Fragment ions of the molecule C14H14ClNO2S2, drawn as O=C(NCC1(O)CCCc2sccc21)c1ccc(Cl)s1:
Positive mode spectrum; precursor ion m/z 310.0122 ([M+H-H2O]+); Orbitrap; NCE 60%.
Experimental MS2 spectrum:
# s, over 30%
144.9515 [C5H2ClOS+]
# m, 5 to 30%
115.0546; 134.0190 [C8H6S+]; 149.0426 [C9H9S+]
# w, up to 5%
72.9841; 105.0701; 116.9564 [C4H2ClS+]; 141.0704
